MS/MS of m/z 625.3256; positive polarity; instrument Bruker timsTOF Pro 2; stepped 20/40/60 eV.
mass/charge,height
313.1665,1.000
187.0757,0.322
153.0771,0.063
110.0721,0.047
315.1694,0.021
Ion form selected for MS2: [2M+H]+
Molecular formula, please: C17H20N4O2
What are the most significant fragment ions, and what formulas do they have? 313.1665 C17H21N4O2+, 187.0757 C12H11O2+, 153.0771 C6H9N4O+, 110.0721 C5H8N3+
Enter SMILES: CCn1cnnc1CNC(=O)c1oc2c(C)ccc(C)c2c1C
